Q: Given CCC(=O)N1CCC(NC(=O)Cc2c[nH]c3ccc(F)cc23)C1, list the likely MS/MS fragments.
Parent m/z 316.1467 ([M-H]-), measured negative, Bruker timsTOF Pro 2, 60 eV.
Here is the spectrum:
over 30%: 146.0414 / 126.0354
5 to 30%: 134.0408
up to 5%: 148.0583 / 148.0544 / 139.0882 / 128.0499
Ion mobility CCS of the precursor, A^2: 175.2
